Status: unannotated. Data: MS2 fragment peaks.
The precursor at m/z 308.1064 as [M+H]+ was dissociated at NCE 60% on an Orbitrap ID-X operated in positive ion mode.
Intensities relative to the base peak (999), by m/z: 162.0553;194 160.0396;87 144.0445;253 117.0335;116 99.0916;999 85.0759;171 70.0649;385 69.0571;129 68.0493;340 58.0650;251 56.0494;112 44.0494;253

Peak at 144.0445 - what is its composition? C9H6NO+
If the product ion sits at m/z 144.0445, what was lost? C5H12N2O2S
Formula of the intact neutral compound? C14H17N3O3S
Structural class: Organoheterocyclic compounds > Isoquinolines and derivatives > Isoquinolones and derivatives
Suggested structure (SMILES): O=c1[nH]ccc2c(S(=O)(=O)N3CCCNCC3)cccc12
Which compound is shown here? Hydroxyfasudil
